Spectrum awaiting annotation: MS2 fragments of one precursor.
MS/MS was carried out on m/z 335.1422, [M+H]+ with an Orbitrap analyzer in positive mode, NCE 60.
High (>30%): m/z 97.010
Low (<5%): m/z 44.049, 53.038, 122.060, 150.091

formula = C17H22N2O3S
smiles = CCOc1ccccc1NC(=O)N(CCOC)Cc1ccsc1
